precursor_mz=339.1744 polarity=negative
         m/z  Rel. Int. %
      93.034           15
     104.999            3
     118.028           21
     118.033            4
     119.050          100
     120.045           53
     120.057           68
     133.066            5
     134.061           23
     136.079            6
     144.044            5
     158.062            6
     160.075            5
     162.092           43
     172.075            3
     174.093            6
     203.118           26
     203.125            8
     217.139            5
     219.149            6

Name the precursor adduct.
[M-H]-
Neutral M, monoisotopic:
340.1821
Which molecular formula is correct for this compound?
C17H28N2O3S
Neutral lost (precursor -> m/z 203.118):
C5H12O2S
Suggested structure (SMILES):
CC(C)CS(=O)(=O)N1CCC(NC(C)c2cccc(O)c2)CC1
Compound:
3-(1-{[1-(2-methylpropanesulfonyl)piperidin-4-yl]amino}ethyl)phenol
Which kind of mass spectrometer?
Bruker timsTOF Pro 2
Collision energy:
60 eV
Collision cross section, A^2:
178.8
